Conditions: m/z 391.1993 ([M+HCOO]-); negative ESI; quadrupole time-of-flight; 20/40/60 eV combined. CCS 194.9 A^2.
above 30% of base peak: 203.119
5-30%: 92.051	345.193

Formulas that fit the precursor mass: C18H26N4O3 (+1.8 ppm), C14H30F3N2O2P (+4.0 ppm), C18H26F4N2 (-6.1 ppm); 28 CHNOPSFCl formulas within 10 ppm
Formula: C18H26N4O3
Precursor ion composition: C19H27N4O5-
Which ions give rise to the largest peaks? 345.193 C18H25N4O3-; 203.119 C12H15N2O-; 92.051 C6H6N-
Sum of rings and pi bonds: 8
Compound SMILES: CC(NC(=O)N1CCC(C(=O)Nc2ccccc2)CC1)C(=O)N(C)C
Name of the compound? N1-[(1S)-1-(dimethylcarbamoyl)ethyl]-N4-phenylpiperidine-1,4-dicarboxamide
